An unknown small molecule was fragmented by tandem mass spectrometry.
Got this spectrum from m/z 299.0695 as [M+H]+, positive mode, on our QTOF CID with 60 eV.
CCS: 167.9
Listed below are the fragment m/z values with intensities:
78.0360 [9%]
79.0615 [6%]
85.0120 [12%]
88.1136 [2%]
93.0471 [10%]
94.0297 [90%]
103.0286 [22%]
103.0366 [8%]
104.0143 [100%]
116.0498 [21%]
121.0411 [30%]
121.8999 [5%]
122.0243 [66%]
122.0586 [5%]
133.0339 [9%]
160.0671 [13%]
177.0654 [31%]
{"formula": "C12H14N2O5S", "smiles": "CC1(NC(=O)c2cccc(C(=O)O)n2)CCS(=O)(=O)C1"}
